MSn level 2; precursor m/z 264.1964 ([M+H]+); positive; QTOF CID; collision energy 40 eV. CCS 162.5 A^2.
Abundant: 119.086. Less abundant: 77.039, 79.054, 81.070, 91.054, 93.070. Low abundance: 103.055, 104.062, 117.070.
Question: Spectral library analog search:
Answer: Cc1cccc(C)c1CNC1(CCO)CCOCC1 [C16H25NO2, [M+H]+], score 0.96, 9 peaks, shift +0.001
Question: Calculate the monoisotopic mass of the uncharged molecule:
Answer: 263.1885
Question: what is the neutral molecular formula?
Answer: C16H25NO2
Question: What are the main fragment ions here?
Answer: 119.086 C9H11+; 91.054 C7H7+; 81.070 C6H9+; 79.054 C6H7+; 77.039 C6H5+
Question: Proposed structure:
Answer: C1COCCC1(CCO)NCc1cccc(C)c1C
